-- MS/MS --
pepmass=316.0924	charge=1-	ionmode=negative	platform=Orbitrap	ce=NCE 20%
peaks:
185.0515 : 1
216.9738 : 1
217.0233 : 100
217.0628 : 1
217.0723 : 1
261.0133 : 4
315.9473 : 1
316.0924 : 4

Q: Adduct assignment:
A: [M-H]-
Q: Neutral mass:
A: 317.0998
Q: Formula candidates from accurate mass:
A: C16H16FN3OS (-0.4 ppm), C10H24ClN3O2S2 (-0.5 ppm), C9H20ClN3O7 (+2.2 ppm), C13H14F3N3O3 (+3.0 ppm), C13H17F2N3O2S (-4.0 ppm); 27 CHNOPSFCl formulas within 5 ppm
Q: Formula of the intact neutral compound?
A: C16H16FN3OS
Q: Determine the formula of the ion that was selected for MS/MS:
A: C16H15FN3OS-
Q: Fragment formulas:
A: 217.0233 C11H6FN2S-
Q: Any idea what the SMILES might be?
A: CC(C)(C)NC(=O)c1csc2nc(-c3ccc(F)cc3)cn12
